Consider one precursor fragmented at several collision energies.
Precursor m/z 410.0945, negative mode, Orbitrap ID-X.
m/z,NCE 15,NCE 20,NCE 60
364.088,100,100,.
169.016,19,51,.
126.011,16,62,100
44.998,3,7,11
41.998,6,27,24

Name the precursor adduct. [M+HCOO]-. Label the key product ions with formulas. 364.088 C17H19ClN3O2S-; 41.998 CNO-. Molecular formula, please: C17H20ClN3O2S. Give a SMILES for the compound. O=C(NCC(c1cccs1)N1CCOCC1)Nc1cccc(Cl)c1.
